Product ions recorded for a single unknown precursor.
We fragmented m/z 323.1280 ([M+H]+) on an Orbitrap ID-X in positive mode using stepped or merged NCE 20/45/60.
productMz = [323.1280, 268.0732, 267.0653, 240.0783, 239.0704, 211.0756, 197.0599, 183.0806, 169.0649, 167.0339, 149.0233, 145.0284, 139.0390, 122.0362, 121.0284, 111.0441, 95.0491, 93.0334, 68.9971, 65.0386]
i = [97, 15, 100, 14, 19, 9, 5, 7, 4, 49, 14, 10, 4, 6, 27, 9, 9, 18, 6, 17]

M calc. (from [M+H]+): 323.1280 - 1.0073 = 322.1207 Da
The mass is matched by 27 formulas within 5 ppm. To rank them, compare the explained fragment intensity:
C20H18O4 +0.7 ppm, 100%
C11H20FN4O4P +0.3 ppm, 89%
C10H16F2N6O4 +1.9 ppm, 89%
Most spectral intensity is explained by C20H18O4; it sits at +0.7 ppm with RDBE 12.
Subformula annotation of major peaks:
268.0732 C16H12O4+, loss of C4H7
267.0653 C16H11O4+, loss of butene (C4H8)
240.0783 C15H12O3+, loss of C5H7O
239.0704 C15H11O3+, loss of C5H8O
145.0284 C9H5O2+, loss of C11H14O2
93.0334 C6H5O+, loss of C14H14O3
65.0386 C5H5+, loss of C15H14O4
These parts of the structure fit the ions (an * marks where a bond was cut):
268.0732 *Cc1cc2c(=O)cc(-c3ccc(O)cc3)oc2cc1O
267.0653 *Cc1cc2c(=O)cc(-c3ccc(O)cc3)oc2cc1O
93.0334 *c1ccc(O)cc1
Natural-product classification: Shikimates and Phenylpropanoids / Flavonoids / Flavones
What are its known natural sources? Glycyrrhiza uralensis, Glycyrrhiza inflata, Glycyrrhiza glabra, Glycyrrhiza eurycarpa and others
The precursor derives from Licoflavone A (C20H18O4), SMILES CC(C)=CCc1cc2c(=O)cc(-c3ccc(O)cc3)oc2cc1O.
